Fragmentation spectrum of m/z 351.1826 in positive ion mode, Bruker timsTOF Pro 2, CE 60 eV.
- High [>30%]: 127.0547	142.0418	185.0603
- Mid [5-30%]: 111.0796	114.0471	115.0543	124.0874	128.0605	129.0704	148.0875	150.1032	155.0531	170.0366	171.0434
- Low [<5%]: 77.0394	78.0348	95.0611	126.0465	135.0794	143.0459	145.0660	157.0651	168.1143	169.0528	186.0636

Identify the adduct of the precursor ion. [M+H]+. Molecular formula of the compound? C20H22N4O2. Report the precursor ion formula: C20H23N4O2+. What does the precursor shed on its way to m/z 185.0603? C8H14N4. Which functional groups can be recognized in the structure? amide, methoxy, benzene ring. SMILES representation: CCc1nnc2n1CC(NC(=O)c1cc3ccccc3cc1OC)CC2.
